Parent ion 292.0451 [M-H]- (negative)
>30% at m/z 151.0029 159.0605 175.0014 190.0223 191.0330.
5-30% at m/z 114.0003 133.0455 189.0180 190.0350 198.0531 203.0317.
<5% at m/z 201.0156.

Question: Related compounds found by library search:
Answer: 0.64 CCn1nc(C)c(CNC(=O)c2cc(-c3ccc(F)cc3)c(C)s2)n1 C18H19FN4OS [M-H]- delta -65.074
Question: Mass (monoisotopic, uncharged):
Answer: 293.0522
Question: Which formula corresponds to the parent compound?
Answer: C14H12FNO3S
Question: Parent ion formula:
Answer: C14H11FNO3S-
Question: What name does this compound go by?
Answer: 2-{[5-(4-fluorophenyl)-4-methylthiophen-2-yl]formamido}acetic acid
Question: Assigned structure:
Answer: s1c(C(=O)NCC(=O)O)cc(C)c1-c1ccc(F)cc1
Question: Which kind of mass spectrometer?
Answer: Bruker timsTOF Pro 2
Question: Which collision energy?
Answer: 60 eV
Question: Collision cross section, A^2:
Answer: 176.5
